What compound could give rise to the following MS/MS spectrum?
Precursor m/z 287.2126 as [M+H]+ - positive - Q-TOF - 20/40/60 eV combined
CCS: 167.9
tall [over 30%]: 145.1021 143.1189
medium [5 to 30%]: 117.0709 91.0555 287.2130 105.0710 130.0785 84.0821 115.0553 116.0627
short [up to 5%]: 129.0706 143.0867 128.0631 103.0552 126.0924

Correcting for [M+H]+, the parent compound comes out at 287.2126 - 1.0073 = 286.2053 Da.
Within 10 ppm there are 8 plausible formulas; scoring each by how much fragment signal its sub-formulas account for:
C15H27FN2O2 -1.2 ppm, 32%
C18H26N2O +2.8 ppm, 100%
C11H23FN8 +8.2 ppm, 43%
C15H30N2OS -8.9 ppm, 25%
The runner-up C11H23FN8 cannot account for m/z 126.0924, which C18H26N2O explains as C7H12NO+.
Result: C18H26N2O explains the most MS/MS signal at +2.8 ppm, RDBE 7.
What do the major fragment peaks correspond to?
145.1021 C11H13+, loss of C7H14N2O
143.1189 C7H15N2O+, loss of C11H12
117.0709 C9H9+, loss of C9H18N2O
105.0710 C8H9+, loss of C10H18N2O
91.0555 C7H7+, loss of C11H20N2O; benzyl/tropylium
So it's CC(=O)NC1CCN(C2CCCCc3ccccc32)CC1, which fits C18H26N2O.
Note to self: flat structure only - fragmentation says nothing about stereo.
